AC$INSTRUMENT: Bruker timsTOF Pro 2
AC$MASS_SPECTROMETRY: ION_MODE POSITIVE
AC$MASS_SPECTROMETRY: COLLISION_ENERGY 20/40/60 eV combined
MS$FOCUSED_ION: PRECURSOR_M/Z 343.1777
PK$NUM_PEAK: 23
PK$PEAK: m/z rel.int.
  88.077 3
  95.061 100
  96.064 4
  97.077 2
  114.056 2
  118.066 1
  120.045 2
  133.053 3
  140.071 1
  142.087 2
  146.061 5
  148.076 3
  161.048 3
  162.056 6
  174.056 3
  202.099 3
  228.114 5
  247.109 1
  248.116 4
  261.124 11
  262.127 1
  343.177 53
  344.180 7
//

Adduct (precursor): [M+H]+
Composition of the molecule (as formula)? C18H22N4O3
Report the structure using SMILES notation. Cn1nccc1CN1CC(C(=O)N2CCOCC2)Oc2ccccc21
